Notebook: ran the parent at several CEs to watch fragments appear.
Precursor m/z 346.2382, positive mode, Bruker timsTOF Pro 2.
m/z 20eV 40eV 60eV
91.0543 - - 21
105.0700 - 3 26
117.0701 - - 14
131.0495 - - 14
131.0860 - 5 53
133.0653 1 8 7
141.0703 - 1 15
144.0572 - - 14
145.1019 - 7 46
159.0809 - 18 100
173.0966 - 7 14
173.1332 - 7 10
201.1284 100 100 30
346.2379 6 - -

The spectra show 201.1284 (C14H17O+) as the strongest signal at low energy, with 159.0809 (C11H11O+) taking its place at high energy.
adduct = [M+H]+
fragments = 201.1284 C14H17O+, 173.0966 C12H13O+, 159.0809 C11H11O+, 145.1019 C11H13+, 144.0572 C10H8O+, 141.0703 C11H9+, 131.0860 C10H11+, 131.0495 C9H7O+
formula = C21H31NO3
smiles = OCC(CNC1CCCOc2cc3c(cc21)CCCC3)C1CCOC1
